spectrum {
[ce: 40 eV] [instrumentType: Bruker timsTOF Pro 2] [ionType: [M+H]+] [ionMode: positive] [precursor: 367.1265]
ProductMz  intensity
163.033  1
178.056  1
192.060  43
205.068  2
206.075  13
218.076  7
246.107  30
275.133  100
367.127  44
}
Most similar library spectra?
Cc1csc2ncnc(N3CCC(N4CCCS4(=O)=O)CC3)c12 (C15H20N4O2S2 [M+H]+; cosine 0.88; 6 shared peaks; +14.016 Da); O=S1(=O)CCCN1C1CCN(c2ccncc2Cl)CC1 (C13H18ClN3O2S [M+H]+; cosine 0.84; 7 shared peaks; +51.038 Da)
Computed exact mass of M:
366.1184
Formula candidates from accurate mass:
C16H22N4O2S2 (+2.2 ppm), C12H18F3N6O2P (+3.1 ppm), C21H16F2N2O2 (+3.4 ppm); 117 CHNOPSFCl formulas within 10 ppm
What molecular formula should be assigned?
C16H22N4O2S2
Give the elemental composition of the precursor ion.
C16H23N4O2S2+
Can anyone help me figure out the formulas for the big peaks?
275.133 C14H19N4S+, 246.107 C13H16N3S+, 218.076 C11H12N3S+, 206.075 C10H12N3S+, 192.060 C9H10N3S+
Give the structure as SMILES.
S1(=O)(=O)CCCN1C1CCN(c2ncnc3sc(CC)cc23)CC1
